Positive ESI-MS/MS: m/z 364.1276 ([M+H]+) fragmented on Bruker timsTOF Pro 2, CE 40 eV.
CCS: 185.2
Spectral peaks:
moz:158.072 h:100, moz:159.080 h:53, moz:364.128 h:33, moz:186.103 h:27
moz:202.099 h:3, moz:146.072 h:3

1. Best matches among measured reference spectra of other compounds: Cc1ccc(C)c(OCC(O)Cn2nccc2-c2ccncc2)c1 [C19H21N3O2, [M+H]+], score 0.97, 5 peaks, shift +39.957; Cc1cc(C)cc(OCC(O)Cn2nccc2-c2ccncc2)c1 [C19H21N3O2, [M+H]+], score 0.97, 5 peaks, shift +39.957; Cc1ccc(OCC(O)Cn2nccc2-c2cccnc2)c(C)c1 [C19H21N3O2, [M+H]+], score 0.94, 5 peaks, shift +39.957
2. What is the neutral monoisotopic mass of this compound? 363.1195
3. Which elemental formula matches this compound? C18H16F3N3O2
4. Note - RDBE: 11
5. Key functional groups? alcohol; benzene ring; pyridine; pyrazole; trifluoromethyl
6. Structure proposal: OC(COc1ccccc1C(F)(F)F)Cn1nccc1-c1ccncc1
7. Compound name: 1-[5-(pyridin-4-yl)-1H-pyrazol-1-yl]-3-[2-(trifluoromethyl)phenoxy]propan-2-ol
